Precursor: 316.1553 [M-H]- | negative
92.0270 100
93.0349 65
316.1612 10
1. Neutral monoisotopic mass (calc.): 317.1627
2. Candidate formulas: C18H23NO4 (-0.4 ppm), C19H19N5 (-4.6 ppm), C9H22F3N7S (+5.1 ppm), C16H28FNS2 (-6.8 ppm); 27 CHNOPSFCl formulas within 10 ppm
3. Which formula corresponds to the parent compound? C18H23NO4
4. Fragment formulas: 93.0349 C6H5O-; 92.0270 C6H4O-
5. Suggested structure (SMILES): COC1C2CC3CN(CCOc4cccc(C(=O)O)c4)C1C3C2
6. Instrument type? Bruker timsTOF Pro 2
7. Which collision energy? 40 eV
8. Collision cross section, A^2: 181.0
